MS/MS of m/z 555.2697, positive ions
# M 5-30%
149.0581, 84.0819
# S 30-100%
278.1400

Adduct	[2M+H]+
Formula	C15H19NO4
Fragments	278.1400 C15H20NO4+, 149.0581 C9H9O2+, 84.0819 C5H10N+
Smiles	COCc1cccc(C(=O)N(C2CC2)C(C)C(=O)O)c1
Instrument	Bruker timsTOF Pro 2
Collision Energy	20 eV
Ccs	222.9
